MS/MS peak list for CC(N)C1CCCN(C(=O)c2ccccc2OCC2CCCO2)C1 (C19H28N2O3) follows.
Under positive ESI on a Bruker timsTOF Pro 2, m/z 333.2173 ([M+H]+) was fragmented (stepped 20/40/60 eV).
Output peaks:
S, over 30%	333.218 [C19H29N2O3+]; 83.049 [C5H7O+]
M, 5 to 30%	123.045 [C7H7O2+]; 205.086 [C12H13O3+]; 187.076 [C12H11O2+]; 87.044 [C4H7O2+]; 121.029 [C7H5O2+]; 159.045 [C10H7O2+]
W, up to 5%	95.050 [C6H7O+]; 135.045 [C8H7O2+]; 131.050 [C9H7O+]; 77.039 [C6H5+]
Ion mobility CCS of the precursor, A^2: 175.4
